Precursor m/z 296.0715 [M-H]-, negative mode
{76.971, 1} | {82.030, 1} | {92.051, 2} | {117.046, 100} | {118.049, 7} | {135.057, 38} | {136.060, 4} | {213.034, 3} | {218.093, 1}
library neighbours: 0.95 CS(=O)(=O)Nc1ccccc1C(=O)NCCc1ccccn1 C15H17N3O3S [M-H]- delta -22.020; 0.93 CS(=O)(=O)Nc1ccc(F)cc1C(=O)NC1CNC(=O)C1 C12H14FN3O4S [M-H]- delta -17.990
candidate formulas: C12H15N3O4S (+1.5 ppm), C7H15F4N3O3S (+5.9 ppm), C14H16ClNO4 (+6.7 ppm), C18H10F3N (+7.5 ppm); 46 CHNOPSFCl formulas within 10 ppm
formula: C12H15N3O4S
fragments: 213.034 C8H9N2O3S-, 135.057 C7H7N2O-, 117.046 C7H5N2-
groups: amide, lactam, aniline nitrogen, sulfonamide, benzene ring
smiles: CS(=O)(=O)Nc1ccccc1C(=O)NC1CNC(=O)C1
instrument: Bruker timsTOF Pro 2
collision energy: 40 eV
ccs: 165.5
